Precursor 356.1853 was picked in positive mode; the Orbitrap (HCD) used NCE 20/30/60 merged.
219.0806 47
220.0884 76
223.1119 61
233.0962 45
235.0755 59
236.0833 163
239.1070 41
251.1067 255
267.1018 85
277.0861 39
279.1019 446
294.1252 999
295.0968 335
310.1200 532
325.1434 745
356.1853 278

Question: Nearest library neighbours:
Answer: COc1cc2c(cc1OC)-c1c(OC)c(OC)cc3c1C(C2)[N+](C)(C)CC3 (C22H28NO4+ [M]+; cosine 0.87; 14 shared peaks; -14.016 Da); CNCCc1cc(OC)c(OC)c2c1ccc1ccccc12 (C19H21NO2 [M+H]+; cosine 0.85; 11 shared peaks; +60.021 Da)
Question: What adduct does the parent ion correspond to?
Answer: [M+H]+
Question: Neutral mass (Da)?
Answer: 355.1784
Question: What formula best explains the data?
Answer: C21H25NO4
Question: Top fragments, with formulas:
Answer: 325.1434 C20H21O4+, 310.1200 C19H18O4+, 295.0968 C18H15O4+, 294.1252 C19H18O3+, 279.1019 C18H15O3+, 267.1018 C17H15O3+, 251.1067 C17H15O2+, 236.0833 C16H12O2+
Question: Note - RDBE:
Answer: 10
Question: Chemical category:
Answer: Alkaloids and derivatives / Aporphines
Question: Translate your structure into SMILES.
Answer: COc1cc2c(cc1OC)-c1c(OC)c(OC)cc3c1C(C2)N(C)CC3
Question: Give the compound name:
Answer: Glaucine
Question: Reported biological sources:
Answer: Glaucium flavum, Berberis integerrima, Berberis nummularia and 44 more
